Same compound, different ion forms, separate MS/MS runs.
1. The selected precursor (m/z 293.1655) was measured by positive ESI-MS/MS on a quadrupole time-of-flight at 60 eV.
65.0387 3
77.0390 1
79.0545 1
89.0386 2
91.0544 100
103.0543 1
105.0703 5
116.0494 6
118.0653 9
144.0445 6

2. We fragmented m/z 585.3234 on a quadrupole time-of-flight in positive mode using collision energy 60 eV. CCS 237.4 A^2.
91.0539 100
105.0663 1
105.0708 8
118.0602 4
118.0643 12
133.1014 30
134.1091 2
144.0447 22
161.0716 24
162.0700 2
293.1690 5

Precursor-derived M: 292.1582 from 293.1655 as [M+H]+; 292.1581 from 585.3234 as [2M+H]+.
- Anyone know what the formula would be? C19H20N2O
- Which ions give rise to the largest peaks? from the [2M+H]+ precursor, 161.0716 C9H9N2O+, 144.0447 C9H6NO+, 133.1014 C10H13+, 118.0643 C8H8N+, 91.0539 C7H7+
- Top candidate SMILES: CC(C)C(NC(=O)c1c[nH]c2ccccc12)c1ccccc1
